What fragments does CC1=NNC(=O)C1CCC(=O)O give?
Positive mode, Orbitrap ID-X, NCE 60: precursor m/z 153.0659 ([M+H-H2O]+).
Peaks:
42.0337	403	C2H4N+
54.0462	445	C4H6+
55.0176	54	C3H3O+
56.0492	154	C3H6N+
57.0444	426	C2H5N2+
68.0491	183	C4H6N+
82.0409	66	C5H6O+
83.0600	61	C4H7N2+
111.0549	999	C5H7N2O+
